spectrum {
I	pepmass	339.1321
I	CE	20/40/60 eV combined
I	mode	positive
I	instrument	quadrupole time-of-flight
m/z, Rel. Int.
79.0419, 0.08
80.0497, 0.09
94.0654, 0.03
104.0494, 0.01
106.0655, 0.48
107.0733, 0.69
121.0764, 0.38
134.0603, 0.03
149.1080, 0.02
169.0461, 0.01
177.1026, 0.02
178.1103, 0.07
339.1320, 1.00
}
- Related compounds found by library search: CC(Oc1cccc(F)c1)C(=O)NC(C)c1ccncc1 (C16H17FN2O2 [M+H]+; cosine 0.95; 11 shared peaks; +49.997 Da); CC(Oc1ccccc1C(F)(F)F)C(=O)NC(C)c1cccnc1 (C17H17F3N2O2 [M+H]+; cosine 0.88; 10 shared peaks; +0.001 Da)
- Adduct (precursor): [M+H]+
- Formula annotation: C17H17F3N2O2
- Which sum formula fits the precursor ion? C17H18F3N2O2+
- Which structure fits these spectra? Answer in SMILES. c1cnccc1C(C)NC(=O)C(C)Oc1ccccc1C(F)(F)F
